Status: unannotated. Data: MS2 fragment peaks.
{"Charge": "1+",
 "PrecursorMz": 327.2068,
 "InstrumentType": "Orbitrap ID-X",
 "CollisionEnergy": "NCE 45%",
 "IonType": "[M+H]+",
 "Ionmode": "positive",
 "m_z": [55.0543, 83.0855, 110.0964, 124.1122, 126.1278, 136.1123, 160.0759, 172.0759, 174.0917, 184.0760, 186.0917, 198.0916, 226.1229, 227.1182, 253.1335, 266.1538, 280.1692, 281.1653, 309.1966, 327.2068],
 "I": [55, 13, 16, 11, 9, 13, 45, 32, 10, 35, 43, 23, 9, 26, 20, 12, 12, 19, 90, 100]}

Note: [M+H]+ assumed; M = 327.2068 - 1.0073 = 326.1995 Da.
Of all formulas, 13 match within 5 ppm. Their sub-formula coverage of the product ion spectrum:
C11H28FN6O2P 0.0 ppm, 82%
C20H26N2O2 +0.3 ppm, 100%
C10H24F2N8O2 +1.5 ppm, 88%
C15H27ClN6 +2.9 ppm, 79%
Consensus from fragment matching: C20H26N2O2 (+0.3 ppm error, RDBE 9).
The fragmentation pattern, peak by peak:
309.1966 C20H25N2O+, loss of water (H2O)
253.1335 C16H17N2O+, loss of C4H10O
227.1182 C14H15N2O+, loss of C6H12O
198.0916 C13H12NO+, loss of C7H15NO
186.0917 C12H12NO+, loss of C8H15NO
184.0760 C12H10NO+, loss of C8H17NO
172.0759 C11H10NO+, loss of C9H17NO
160.0759 C10H10NO+, loss of C10H17NO
55.0543 C4H7+, loss of C16H20N2O2
What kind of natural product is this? Alkaloids / Tryptophan alkaloids
Verdict: CCC1CN2CCC1CC2C(O)c1ccnc2ccc(OC)cc12 (formula C20H26N2O2).
